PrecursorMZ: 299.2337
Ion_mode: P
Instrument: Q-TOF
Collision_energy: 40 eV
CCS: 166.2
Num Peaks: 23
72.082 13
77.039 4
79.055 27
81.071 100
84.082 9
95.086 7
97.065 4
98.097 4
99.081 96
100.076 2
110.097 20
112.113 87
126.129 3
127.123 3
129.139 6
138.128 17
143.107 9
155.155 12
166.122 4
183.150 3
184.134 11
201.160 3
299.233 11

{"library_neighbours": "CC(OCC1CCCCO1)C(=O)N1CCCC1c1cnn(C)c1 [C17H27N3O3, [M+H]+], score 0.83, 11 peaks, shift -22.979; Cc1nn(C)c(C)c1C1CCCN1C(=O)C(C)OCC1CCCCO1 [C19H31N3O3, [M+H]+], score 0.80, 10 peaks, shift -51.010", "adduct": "[M+H]+", "formula": "C16H30N2O3", "smiles": "CC(OCC1CCCCO1)C(=O)N1CCCC(C(C)N)C1", "name": "1-[3-(1-aminoethyl)piperidin-1-yl]-2-[(oxan-2-yl)methoxy]propan-1-one"}
